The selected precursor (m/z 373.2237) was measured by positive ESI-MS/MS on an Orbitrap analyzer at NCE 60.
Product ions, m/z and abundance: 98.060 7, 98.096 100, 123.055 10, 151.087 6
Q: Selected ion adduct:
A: [M+H]+
Q: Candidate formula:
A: C20H28N4O3
Q: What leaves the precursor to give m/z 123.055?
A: C14H22N2O2
Q: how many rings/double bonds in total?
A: 9
Q: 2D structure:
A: CN1CC(C(=O)N2CCC(COc3cc(C4CCC4)ncn3)CC2)CC1=O
